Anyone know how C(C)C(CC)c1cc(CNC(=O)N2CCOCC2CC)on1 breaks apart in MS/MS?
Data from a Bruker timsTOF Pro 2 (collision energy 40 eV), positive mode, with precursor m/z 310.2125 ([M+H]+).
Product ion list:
Mass  I [%]  annotation
70.0291  67  C3H4NO+
72.0447  20  C3H6NO+
82.0291  13  C4H4NO+
88.0394  35  C3H6NO2+
100.0395  18  C4H6NO2+
116.1075  100  C6H14NO+
125.0349  15  C5H5N2O2+
195.1132  31  C10H15N2O2+
CCS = 181.0
